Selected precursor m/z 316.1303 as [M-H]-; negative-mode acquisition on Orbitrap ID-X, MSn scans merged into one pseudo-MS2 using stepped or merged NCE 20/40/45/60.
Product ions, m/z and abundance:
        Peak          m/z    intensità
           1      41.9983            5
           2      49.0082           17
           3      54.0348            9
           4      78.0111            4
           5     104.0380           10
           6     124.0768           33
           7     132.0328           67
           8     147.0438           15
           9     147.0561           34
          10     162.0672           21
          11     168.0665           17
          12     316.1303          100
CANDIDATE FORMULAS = C16H19N3O4 (+0.1 ppm), C16H25ClFNS (-1.4 ppm), C9H19N9O2S (-2.1 ppm), C13H20FN3O5 (-3.5 ppm); 20 CHNOPSFCl formulas within 5 ppm
FORMULA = C16H19N3O4
FRAGMENTS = 168.0665 C8H10NO3-; 162.0672 C8H8N3O-; 147.0561 C8H7N2O-; 147.0438 C7H5N3O-; 132.0328 C7H4N2O-; 124.0768 C7H10NO-; 104.0380 C6H4N2-; 49.0082 C4H-
SMILES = C1CC(C(=O)O)CCC1NC(=O)c1cn(C)nc1-c1ccco1
NAME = 4-[3-(furan-2-yl)-1-methyl-1H-pyrazole-4-amido]cyclohexane-1-carboxylic acid
